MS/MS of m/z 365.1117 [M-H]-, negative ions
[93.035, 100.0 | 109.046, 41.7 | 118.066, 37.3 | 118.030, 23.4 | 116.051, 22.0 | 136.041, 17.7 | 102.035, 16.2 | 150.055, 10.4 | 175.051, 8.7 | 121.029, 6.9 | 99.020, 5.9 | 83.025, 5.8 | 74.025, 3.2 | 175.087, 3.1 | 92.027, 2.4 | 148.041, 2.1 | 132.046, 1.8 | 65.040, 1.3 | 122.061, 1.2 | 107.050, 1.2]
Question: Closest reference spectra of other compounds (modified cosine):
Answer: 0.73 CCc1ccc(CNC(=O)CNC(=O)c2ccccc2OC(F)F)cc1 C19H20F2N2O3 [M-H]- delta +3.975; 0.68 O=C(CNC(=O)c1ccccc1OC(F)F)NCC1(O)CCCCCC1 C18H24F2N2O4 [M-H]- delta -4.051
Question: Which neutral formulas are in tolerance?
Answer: C18H17F3N2O3 (-0.4 ppm), C12H25ClF2N2O4S (-0.5 ppm), C14H16F2N8S (+0.8 ppm), C24H15FN2O (+5.8 ppm), C18H20F2N2O2S (-6.5 ppm); 120 CHNOPSFCl formulas within 10 ppm
Question: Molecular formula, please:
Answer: C18H17F3N2O3
Question: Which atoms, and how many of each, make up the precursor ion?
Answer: C18H16F3N2O3-
Question: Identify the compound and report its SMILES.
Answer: O=C(CNC(=O)c1ccccc1OC(F)F)NCCc1ccccc1F
Question: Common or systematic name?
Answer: 2-{[2-(difluoromethoxy)phenyl]formamido}-N-[2-(2-fluorophenyl)ethyl]acetamide
Question: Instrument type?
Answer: Bruker timsTOF Pro 2
Question: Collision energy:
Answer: 60 eV
Question: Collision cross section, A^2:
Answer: 177.6
